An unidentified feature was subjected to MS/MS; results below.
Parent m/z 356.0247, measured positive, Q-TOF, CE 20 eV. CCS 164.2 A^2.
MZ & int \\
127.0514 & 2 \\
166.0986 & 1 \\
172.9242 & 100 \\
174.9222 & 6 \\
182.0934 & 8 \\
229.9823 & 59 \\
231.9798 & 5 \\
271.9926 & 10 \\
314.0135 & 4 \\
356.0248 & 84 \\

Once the [M+H]+ adduct is accounted for, M = 356.0247 - 1.0073 = 355.0174 Da.
Elemental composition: C13H14BrN3O4, +1.8 ppm, RDBE 8.
Can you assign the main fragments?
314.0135 C11H13BrN3O3+, loss of C2H2O
271.9926 C10H11BrNO3+, loss of C3H4N2O
229.9823 C8H9BrNO2+, loss of C5H6N2O2
182.0934 C8H12N3O2+, loss of C5H3BrO2
172.9242 C5H2BrO2+, loss of C8H13N3O2
Interpreted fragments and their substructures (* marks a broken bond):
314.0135 *CN(CC(*)c1nnc(C)o1)C(=O)c1ccoc1Br
271.9926 *C1CN(C(=O)c2ccoc2Br)CC(C)O1
229.9823 *C(C)CN(*)C(=O)c1ccoc1Br
182.0934 *N1CC(C)OC(c2nnc(C)o2)C1
What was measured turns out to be Cc1nnc(C2CN(C(=O)c3ccoc3Br)CC(C)O2)o1, i.e. C13H14BrN3O4.
